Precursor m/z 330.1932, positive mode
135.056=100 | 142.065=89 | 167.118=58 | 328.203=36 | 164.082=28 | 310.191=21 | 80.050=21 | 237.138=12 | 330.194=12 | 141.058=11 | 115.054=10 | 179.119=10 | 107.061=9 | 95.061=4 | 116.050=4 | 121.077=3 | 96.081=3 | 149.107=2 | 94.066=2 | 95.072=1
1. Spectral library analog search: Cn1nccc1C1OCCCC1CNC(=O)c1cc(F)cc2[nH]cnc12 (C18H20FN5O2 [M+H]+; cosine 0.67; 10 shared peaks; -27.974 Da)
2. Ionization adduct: [M+H]+
3. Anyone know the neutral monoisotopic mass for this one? 329.1852
4. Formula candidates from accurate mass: C17H23N5O2 (+2.3 ppm), C16H27NO6 (+6.3 ppm), C15H22F3N5 (+9.7 ppm); 27 CHNOPSFCl formulas within 10 ppm
5. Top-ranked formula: C17H23N5O2
6. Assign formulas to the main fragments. 167.118 C9H15N2O+, 164.082 C8H10N3O+, 135.056 C7H7N2O+
7. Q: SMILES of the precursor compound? CNc1ccc(C(=O)NCC2CCCOC2c2ccnn2C)cn1
8. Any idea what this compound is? N-{[(2R,3S)-2-(1-methyl-1H-pyrazol-5-yl)oxan-3-yl]methyl}-6-(methylamino)pyridine-3-carboxamide
9. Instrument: Bruker timsTOF Pro 2
10. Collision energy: stepped 20/40/60 eV
11. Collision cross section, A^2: 180.7
